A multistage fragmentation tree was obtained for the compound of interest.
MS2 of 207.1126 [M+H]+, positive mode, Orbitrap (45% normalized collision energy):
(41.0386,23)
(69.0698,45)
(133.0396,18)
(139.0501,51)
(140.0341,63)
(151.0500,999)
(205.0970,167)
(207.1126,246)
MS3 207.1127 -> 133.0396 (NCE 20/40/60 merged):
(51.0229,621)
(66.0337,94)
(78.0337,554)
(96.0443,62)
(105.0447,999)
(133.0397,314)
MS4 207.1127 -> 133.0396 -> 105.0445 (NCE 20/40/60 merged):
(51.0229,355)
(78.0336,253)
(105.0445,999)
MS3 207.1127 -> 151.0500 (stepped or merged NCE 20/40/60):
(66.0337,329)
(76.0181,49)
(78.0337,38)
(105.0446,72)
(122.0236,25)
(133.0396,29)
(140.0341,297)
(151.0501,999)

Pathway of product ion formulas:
C11H15N2O2+ -(C4H10O)-> C7H5N2O+ -(CO)-> C6H5N2+
C11H15N2O2+ -(C4H8)-> C7H7N2O2+
FORMULA: C11H14N2O2
SMILES: CC1CCN(c2cc(C(=O)O)ccn2)C1
